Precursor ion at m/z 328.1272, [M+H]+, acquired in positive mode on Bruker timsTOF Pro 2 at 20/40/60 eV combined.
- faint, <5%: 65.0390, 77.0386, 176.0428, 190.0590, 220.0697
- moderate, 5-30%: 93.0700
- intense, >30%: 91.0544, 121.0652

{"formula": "C15H16F3N3O2", "smiles": "COc1ccccc1CN(CCO)c1nccc(C(F)(F)F)n1"}
